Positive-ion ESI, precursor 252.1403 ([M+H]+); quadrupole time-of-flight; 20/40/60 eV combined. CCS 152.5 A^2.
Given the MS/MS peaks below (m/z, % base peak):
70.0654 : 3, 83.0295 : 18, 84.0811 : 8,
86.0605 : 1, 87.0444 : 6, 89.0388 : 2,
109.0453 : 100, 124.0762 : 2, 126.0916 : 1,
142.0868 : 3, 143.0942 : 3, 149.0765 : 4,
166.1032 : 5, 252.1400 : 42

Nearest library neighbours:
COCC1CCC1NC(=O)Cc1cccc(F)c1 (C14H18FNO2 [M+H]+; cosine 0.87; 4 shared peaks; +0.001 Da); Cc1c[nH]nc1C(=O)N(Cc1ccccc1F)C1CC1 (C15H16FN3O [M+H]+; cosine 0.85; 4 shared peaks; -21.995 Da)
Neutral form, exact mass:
251.1322
Which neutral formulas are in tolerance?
C7H18FN7S (+0.7 ppm), C11H19F2NO3 (-1.1 ppm), C14H18FNO2 (+3.5 ppm), C11H22FNO2S (-10.0 ppm); 8 CHNOPSFCl formulas within 10 ppm
What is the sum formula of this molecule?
C14H18FNO2
Which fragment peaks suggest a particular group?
109.0453 = fluorobenzyl
Give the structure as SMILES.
O=C(O)CCCN(Cc1cccc(F)c1)C1CC1
